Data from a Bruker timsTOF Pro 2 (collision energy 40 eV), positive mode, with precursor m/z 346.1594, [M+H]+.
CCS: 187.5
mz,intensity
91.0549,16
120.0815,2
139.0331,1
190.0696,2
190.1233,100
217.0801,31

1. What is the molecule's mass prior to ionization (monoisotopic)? 345.1511
2. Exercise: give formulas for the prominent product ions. 217.0801 C12H13N2S+; 190.1233 C12H16NO+; 91.0549 C7H7+
3. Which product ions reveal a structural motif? 91.0549 = benzyl/tropylium
4. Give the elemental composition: C18H23N3O2S
5. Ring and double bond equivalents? 9
6. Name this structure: N-(5-ethyl-1,3-thiazol-2-yl)-2-(4-hydroxypiperidin-1-yl)-2-phenylacetamide
7. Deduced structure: CCc1cnc(NC(=O)C(c2ccccc2)N2CCC(O)CC2)s1
